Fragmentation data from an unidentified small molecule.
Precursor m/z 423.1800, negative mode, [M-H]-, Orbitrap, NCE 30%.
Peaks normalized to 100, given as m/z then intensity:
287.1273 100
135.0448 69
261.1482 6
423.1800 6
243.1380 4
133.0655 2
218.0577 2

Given [M-H]-, one obtains M = 423.1800 + 1.0073 = 424.1873 Da.
With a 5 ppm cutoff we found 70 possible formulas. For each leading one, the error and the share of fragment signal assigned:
C18H25FN6O5 +0.5 ppm, 100%
C19H29N4O5P -0.7 ppm, 100%
C15H30Cl2N8O2 +0.9 ppm, 100%
C23H27F3O4 +2.7 ppm, 100%
C25H28O6 -3.1 ppm, 100%
Candidate C25H28O6 preferred (-3.1 ppm, RDBE 12); candidates such as C23H27F3O4 achieve the same coverage only with more heteroatom kinds.
Given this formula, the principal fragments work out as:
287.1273 C17H19O4-, loss of C8H8O2
261.1482 C16H21O3-, loss of C9H6O3
243.1380 C16H19O2-, loss of C9H8O4
135.0448 C8H7O2-, loss of C17H20O4
Fragments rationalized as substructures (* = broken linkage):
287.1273 *Oc1c(CC=C(C)C)c(O)c(CC=C(C)C)c(O)c1C(*)=O
261.1482 *Oc1c(*)c(O)c(CC=C(C)C)c(O)c1CC=C(C)C
243.1380 *c1c(*)c(CC=C(C)C)c(O)c(CC=C(C)C)c1O
135.0448 *CC(*)c1cc(O)cc(O)c1
Pretty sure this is Monotesone B, C25H28O6, SMILES CC(C)=CCc1c(O)c(CC=C(C)C)c2c(c1O)C(=O)CC(c1cc(O)cc(O)c1)O2.
Similar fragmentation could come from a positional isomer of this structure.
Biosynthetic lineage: Shikimates and Phenylpropanoids; Flavonoids; Flavanones
